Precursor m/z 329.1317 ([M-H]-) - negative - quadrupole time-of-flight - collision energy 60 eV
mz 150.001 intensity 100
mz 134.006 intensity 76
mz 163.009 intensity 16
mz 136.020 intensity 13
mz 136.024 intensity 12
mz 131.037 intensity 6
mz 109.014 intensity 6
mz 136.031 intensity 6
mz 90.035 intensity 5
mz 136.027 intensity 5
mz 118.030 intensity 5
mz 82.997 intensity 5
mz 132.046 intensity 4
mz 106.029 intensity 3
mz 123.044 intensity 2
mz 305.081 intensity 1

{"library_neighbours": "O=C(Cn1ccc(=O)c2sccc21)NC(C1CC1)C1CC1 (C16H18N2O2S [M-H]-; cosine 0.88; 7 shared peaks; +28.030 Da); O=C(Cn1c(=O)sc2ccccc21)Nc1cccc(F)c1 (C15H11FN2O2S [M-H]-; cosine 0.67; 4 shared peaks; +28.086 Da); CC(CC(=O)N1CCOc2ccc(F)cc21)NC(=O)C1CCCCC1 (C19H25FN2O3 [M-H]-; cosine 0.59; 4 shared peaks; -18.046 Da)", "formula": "C18H22N2O2S", "rdbe": "9", "smiles": "CC(NC(=O)Cn1ccc(=O)c2sccc21)C1CC2CCC1C2", "name": "N-(1-{bicyclo[2.2.1]heptan-2-yl}ethyl)-2-{7-oxo-4H,7H-thieno[3,2-b]pyridin-4-yl}acetamide"}
